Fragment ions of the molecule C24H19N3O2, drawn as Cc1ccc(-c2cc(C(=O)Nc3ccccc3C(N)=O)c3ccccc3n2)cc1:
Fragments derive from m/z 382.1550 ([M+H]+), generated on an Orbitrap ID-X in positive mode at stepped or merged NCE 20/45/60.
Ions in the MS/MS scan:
365.128|100 (C24H17N2O2+)
382.155|74 (C24H20N3O2+)
218.097|10 (C16H12N+)
337.134|7 (C23H17N2O+)
245.071|6 (C16H9N2O+)
146.023|6 (C8H4NO2+)
245.107|4 (C17H13N2+)
219.104|3 (C16H13N+)
